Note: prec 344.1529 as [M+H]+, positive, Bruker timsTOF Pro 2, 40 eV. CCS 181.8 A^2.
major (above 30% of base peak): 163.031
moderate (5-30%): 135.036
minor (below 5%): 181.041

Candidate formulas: C17H18FN5O2 (+3.4 ppm), C13H27Cl2N3O3 (+7.8 ppm), C12H27ClN3O4P (+8.3 ppm); 49 CHNOPSFCl formulas within 10 ppm
Anyone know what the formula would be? C17H18FN5O2
Give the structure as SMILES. c1c(F)cc2[nH]cnc2c1C(=O)N1CCCCC1c1noc(CC)n1
What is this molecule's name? 4-[2-(5-ethyl-1,2,4-oxadiazol-3-yl)piperidine-1-carbonyl]-6-fluoro-1H-1,3-benzodiazole
